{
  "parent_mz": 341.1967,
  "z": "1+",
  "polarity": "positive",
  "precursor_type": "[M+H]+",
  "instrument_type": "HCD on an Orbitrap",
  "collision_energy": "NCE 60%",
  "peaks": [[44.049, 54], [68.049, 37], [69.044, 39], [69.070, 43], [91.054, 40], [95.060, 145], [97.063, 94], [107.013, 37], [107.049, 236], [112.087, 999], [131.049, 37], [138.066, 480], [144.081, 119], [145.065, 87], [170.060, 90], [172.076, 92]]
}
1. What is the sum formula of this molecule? C19H24N4O2
2. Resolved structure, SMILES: Cc1cc(NC(=O)NC2CC3(CCCC3)Oc3ccccc32)n(C)n1
